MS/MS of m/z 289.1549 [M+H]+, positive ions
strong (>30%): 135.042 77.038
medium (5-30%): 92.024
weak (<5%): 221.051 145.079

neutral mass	288.1474
formula	C16H20N2O3
fragments	77.038 C6H5+
smiles	COc1ccccc1C(=O)N1CCN(C(=O)C2CC2)CC1
instrument	Bruker timsTOF Pro 2
collision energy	60 eV
ccs	165.2
